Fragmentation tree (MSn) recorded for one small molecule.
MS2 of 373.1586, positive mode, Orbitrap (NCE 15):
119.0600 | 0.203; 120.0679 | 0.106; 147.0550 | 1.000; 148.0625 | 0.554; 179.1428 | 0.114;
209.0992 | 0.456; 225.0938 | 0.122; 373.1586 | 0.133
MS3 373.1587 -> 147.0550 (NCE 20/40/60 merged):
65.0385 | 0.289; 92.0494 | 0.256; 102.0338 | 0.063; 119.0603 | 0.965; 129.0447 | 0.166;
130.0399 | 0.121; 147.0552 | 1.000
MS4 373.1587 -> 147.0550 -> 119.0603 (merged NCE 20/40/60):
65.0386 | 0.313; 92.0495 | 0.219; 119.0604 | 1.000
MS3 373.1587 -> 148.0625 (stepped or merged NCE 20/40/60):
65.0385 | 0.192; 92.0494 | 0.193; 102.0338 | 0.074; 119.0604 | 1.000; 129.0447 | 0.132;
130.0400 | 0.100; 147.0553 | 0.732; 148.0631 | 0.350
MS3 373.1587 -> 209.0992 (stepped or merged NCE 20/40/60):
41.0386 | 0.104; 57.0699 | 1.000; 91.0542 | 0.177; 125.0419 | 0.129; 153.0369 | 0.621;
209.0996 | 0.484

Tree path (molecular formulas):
C20H25N2O3S+ -(C12H18O2S)-> C8H7N2O+ -(CO)-> C7H7N2+
C20H25N2O3S+ -(C12H17O2S)-> C8H8N2O+
C20H25N2O3S+ -(C8H8N2O2)-> C12H17OS+
{"adduct": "[M+H]+", "formula": "C20H24N2O3S", "smiles": "Cc1cc(C(C)(C)C)cc(C)c1S(=O)(=O)N1CC(=O)Nc2ccccc21", "name": "4-(4-tert-butyl-2,6-dimethylphenyl)sulfonyl-1,3-dihydroquinoxalin-2-one"}
